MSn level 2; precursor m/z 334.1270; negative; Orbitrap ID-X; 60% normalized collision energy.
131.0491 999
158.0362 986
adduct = [M+HCOO]-
formula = C12H15N7O2
rdbe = 9
